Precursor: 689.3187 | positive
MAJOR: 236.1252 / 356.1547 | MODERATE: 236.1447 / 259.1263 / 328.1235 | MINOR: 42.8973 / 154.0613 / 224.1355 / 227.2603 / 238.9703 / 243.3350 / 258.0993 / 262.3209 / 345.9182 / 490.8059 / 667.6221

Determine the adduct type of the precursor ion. [2M+Na]+
Write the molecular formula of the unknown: C18H21F2N3O
Peak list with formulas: 356.1547 C18H21F2N3NaO+; 328.1235 C16H17F2N3NaO+
List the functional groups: tertiary amine; benzene ring; pyrrolidine; aryl fluoride
Report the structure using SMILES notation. CCc1nnc(C23CCC2CCN3Cc2c(F)ccc(C)c2F)o1
Which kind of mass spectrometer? Bruker timsTOF Pro 2
Collision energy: 60 eV
CCS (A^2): 239.1
